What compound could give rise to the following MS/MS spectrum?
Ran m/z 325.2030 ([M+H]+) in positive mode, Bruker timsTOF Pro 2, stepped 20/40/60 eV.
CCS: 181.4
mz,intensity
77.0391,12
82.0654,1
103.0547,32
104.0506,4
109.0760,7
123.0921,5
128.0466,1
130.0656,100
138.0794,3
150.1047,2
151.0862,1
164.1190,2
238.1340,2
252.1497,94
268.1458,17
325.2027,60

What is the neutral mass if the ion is [M+H]+? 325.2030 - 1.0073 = 324.1957 Da.
Even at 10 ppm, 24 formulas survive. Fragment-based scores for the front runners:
C16H25FN4O2 -1.3 ppm, 60%
C19H24N4O +2.2 ppm, 98%
C17H29N2O2P -2.9 ppm, 59%
C12H21FN10 +7.0 ppm, 90%
C16H28N4OS -8.2 ppm, 58%
C19H24N4O explains m/z 138.0794 as C7H10N2O+, a fragment for which C12H21FN10 has no subformula.
Highest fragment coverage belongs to C19H24N4O, which deviates by +2.2 ppm and has RDBE 10.
Interpretation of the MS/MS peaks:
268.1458 C16H18N3O+, loss of C3H7N
252.1497 C16H18N3+, loss of C3H7NO
138.0794 C7H10N2O+, loss of C12H15N2
130.0656 C9H8N+, loss of C10H17N3O
123.0921 C7H11N2+, loss of C12H14N2O
109.0760 C6H9N2+, loss of C13H16N2O
104.0506 C7H6N+, loss of C12H19N3O
103.0547 C8H7+, loss of C11H18N4O
77.0391 C6H5+, loss of C13H20N4O; phenyl
These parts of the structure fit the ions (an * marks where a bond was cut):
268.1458 *OCC(*)c1c(C)nn(Cc2ccc(C#N)c(C)c2)c1C
252.1497 *CC(*)c1c(C)nn(Cc2ccc(C#N)c(C)c2)c1C
130.0656 *Cc1ccc(C#N)c(C)c1
109.0760 *Cn1nc(C)c(*)c1C
Best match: 4-{[3,5-dimethyl-4-(4-methylmorpholin-3-yl)-1H-pyrazol-1-yl]methyl}-2-methylbenzonitrile (C19H24N4O), SMILES Cc1cc(Cn2nc(C)c(C3COCCN3C)c2C)ccc1C#N
